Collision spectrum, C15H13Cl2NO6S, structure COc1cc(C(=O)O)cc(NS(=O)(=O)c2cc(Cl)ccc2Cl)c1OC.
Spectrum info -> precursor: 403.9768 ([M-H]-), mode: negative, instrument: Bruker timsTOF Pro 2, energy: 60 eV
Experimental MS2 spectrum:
Tall, 30-100%: 265.969 / 202.007 / 144.962 [C6H3Cl2-]
Medium, 5-30%: 293.964 / 230.001 / 136.040 [C7H6NO2-] / 93.022
Short, 0-5%: 329.940 [C12H6Cl2NO4S-]
Collision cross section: 182.0
